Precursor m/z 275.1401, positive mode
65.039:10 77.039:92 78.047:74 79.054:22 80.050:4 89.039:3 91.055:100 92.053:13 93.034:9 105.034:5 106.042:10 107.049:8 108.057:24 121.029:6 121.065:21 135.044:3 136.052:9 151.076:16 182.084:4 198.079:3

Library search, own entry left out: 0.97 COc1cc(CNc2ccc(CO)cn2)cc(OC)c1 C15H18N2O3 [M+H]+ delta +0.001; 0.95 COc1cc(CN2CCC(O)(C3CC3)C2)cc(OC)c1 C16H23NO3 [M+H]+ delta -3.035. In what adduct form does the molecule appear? [M+H]+. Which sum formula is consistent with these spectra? C15H18N2O3. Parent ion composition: C15H19N2O3+. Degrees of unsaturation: 8. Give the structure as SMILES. COc1cc(CNc2ncccc2CO)cc(OC)c1. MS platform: Bruker timsTOF Pro 2. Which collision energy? 60 eV.
